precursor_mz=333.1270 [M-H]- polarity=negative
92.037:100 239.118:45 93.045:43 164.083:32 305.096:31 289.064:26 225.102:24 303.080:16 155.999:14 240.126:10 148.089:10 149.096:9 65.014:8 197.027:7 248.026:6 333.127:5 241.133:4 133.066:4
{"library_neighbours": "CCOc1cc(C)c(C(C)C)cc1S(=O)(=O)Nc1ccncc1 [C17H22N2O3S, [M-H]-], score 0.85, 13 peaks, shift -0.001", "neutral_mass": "334.1351", "formula": "C17H22N2O3S", "smiles": "CCOc1ccc(C(C)(C)C)cc1S(=O)(=O)Nc1ccncc1", "instrument": "Orbitrap ID-X", "collision_energy": "60% (normalized)"}
